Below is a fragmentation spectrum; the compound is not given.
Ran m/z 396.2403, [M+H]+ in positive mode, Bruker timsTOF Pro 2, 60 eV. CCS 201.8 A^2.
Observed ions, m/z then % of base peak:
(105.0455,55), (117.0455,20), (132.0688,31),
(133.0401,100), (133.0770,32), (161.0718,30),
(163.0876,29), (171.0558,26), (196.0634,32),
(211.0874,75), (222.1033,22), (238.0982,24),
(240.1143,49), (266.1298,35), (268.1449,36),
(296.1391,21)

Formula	C22H29N5O2
Smiles	CN1CCN(Cc2cccc(NC(=O)c3cncc(N4CCOCC4)c3)c2)CC1
